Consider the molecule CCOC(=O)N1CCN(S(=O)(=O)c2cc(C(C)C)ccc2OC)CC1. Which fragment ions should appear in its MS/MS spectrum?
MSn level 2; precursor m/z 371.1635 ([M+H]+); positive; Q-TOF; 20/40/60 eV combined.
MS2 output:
77.0392 0.07, 79.0548 0.06, 91.0547 0.41, 107.0495 0.19, 117.0701 0.06, 119.0859 0.19, 147.0917 0.06, 165.0915 0.09, 177.0916 0.26, 213.0583 0.56, 325.1221 1.00, 371.1639 0.14
